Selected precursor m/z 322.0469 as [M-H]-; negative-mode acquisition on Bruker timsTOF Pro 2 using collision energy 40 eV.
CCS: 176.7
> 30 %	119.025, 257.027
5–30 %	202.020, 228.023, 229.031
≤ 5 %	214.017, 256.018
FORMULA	C14H11F2N3O2S
NAME	2-[5-(2,2-difluoroethoxy)pyridin-2-yl]-5-methyl-3H,4H-thieno[2,3-d]pyrimidin-4-one
SMILES	Cc1csc2nc(-c3ccc(OCC(F)F)cn3)[nH]c(=O)c12
